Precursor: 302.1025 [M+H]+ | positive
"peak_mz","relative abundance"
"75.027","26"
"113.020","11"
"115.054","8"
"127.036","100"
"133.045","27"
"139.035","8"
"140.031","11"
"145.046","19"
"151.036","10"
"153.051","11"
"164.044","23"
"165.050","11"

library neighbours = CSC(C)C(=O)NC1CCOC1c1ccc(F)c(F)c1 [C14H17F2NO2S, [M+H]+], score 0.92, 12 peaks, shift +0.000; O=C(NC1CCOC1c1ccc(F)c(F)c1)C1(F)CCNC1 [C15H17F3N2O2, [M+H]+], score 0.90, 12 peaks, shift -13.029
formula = C14H17F2NO2S
fragments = 165.050 C10H7F2+, 164.044 C10H6F2+, 153.051 C9H7F2+, 145.046 C7H7F2O+, 140.031 C7H4F2N+, 133.045 C9H6F+, 127.036 C7H5F2+, 75.027 C3H7S+
rdbe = 6
groups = amide, thioether, benzene ring, aryl fluoride
smiles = CSCCC(=O)NC1CCOC1c1ccc(F)c(F)c1
name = rac-N-[(2R,3S)-2-(3,4-difluorophenyl)oxolan-3-yl]-3-(methylsulfanyl)propanamide
instrument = Bruker timsTOF Pro 2
collision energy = 60 eV
ccs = 166.5
